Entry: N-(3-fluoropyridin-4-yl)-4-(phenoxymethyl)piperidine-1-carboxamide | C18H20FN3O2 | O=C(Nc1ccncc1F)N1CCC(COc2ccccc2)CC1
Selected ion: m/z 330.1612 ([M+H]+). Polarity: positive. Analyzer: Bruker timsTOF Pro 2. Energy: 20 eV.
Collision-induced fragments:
98.0968: 4, 114.0354: 4, 139.0306: 52, 192.1387: 87, 218.1179: 12, 330.1615: 100
